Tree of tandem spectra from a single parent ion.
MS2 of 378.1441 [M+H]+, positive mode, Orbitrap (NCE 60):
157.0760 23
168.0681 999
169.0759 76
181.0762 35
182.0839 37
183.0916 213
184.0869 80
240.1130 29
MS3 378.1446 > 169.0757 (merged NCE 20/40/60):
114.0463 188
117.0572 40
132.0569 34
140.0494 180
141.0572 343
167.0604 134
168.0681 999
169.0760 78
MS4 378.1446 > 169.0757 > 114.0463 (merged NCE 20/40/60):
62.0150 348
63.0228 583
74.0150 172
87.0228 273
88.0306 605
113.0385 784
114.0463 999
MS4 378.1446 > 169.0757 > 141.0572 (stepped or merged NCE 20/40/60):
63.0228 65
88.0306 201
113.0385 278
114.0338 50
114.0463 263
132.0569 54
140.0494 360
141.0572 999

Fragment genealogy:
C21H20N3O4+ -(C10H11NO4)-> C11H9N2+ -(C2H3N2)-> C9H6+
C21H20N3O4+ -(C10H11NO4)-> C11H9N2+ -(CH2N)-> C10H7N+
formula	C21H19N3O4
smiles	CC(Oc1ccc2c(c1)OCO2)C(=O)NCc1cccnc1-c1ccncc1
